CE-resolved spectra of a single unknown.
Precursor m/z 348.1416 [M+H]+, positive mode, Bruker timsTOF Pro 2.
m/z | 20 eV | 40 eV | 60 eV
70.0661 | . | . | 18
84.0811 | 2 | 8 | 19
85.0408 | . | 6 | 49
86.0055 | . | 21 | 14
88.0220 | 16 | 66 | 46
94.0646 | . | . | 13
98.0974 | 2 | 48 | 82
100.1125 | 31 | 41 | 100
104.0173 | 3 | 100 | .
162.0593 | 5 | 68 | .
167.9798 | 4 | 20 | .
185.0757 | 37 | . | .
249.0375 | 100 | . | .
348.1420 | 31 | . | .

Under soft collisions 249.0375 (C8H13N2O3S2+) leads; under hard collisions 100.1125 (C6H14N+) leads.
Fragment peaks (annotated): 249.0375 C8H13N2O3S2+, 185.0757 C8H13N2OS+, 162.0593 C6H12NO2S+, 104.0173 C3H6NOS+, 100.1125 C6H14N+, 98.0974 C6H12N+, 94.0646 C6H8N+, 88.0220 C3H6NS+
Assigned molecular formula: C14H25N3O3S2
Putative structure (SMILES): O=C(NCC1CC1)C1CSCN1S(=O)(=O)N1CCCCCC1
